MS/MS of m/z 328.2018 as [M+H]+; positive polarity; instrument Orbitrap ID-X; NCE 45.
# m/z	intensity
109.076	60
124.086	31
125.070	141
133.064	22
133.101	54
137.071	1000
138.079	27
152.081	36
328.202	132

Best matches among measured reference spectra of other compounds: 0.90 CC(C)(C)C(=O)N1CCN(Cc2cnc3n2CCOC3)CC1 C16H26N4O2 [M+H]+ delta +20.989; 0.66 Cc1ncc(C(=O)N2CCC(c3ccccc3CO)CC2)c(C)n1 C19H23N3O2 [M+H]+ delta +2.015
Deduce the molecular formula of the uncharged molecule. C19H25N3O2
Which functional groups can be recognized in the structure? amide, benzene ring, imidazole
SMILES: CC(C)c1ccc(CCC(=O)NCc2cnc3n2CCOC3)cc1
